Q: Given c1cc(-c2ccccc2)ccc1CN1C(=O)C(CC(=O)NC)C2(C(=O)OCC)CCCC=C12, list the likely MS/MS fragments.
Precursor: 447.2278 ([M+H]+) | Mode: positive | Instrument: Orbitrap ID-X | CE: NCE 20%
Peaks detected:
strong (>30%): 167.086 [C13H11+]
medium (5-30%): 388.193 [C25H26NO3+] 416.188 [C26H26NO4+] 447.230 [C27H31N2O4+]
weak (<5%): 342.151 [C23H20NO2+] 373.193 [C24H25N2O2+]
